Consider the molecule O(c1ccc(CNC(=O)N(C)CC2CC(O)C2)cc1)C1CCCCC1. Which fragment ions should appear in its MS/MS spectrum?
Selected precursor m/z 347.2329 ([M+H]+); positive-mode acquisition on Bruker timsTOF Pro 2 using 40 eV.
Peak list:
          m/z интенсивность     отнесение
=========================================
      67.0548             6         C5H7+
      77.0390             3         C6H5+
      85.0654             3        C5H9O+
      88.0395             7
      98.0968             5       C6H12N+
     107.0497           100        C7H7O+
     116.1076             5      C6H14NO+
     142.0871            12     C7H12NO2+
CCS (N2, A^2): 196.4
